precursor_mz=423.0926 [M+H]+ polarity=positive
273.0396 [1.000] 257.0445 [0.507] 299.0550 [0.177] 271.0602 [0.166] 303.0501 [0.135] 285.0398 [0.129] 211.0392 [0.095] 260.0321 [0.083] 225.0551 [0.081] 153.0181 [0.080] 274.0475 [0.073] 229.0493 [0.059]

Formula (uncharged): C19H18O11. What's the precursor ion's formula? C19H19O11+. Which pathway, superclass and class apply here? Shikimates and Phenylpropanoids / Xanthones. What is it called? Mangiferin. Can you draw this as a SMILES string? O=c1c2cc(O)c(O)cc2oc2cc(O)c(C3OC(CO)C(O)C(O)C3O)c(O)c12. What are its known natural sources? Mangifera indica, Salacia reticulata, Hypericum sampsonii, among others. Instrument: Orbitrap ID-X. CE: 60% (normalized).
